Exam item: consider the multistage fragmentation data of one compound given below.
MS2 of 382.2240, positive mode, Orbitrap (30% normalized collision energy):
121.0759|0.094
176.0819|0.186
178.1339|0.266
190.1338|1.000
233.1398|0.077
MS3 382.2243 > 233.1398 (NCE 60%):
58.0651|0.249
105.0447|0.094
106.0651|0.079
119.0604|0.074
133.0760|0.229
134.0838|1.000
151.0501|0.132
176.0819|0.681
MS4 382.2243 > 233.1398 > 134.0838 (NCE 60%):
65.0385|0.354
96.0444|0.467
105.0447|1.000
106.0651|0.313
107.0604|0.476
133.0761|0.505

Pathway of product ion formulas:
C21H28N5O2+ -(C9H11NO)-> C12H17N4O+ -(C4H7N2O)-> C8H10N2+
ADDUCT	[M+H]+
FORMULA	C21H27N5O2
SMILES	C1CN(c2ccc(CNC(=O)NC3c4ccccc4CC3O)cn2)CCN1C
NAME	3-(2-hydroxy-2,3-dihydro-1H-inden-1-yl)-1-{[6-(4-methylpiperazin-1-yl)pyridin-3-yl]methyl}urea
